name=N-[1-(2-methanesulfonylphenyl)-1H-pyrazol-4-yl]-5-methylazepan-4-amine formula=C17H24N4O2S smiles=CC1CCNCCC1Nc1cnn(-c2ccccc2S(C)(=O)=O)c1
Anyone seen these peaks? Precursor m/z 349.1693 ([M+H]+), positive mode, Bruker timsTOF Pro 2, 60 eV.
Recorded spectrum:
- large [>30%]: 83.0855 / 112.1123
- medium [5-30%]: 70.0653 / 132.0677
- small [<5%]: 84.0804 / 95.0854 / 131.0615 / 152.1440 / 158.0713 / 159.0779 / 169.1708
Collision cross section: 180.0
